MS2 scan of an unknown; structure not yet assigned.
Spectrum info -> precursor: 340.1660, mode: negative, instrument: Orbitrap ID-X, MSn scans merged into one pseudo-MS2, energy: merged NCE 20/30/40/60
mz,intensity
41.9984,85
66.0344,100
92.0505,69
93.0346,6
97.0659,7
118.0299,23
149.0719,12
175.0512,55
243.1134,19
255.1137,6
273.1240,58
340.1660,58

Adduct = [M-H]-
Precursor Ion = C19H22N3O3-
Fragments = 273.1240 C15H17N2O3-, 175.0512 C9H7N2O2-, 92.0505 C6H6N-, 66.0344 C4H4N-, 41.9984 CNO-
Diagnostic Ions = 41.9984 = cyanate
Formula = C19H23N3O3
Smiles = CNC(=O)c1cccc(NC(=O)CC2(n3cccc3)CCOCC2)c1
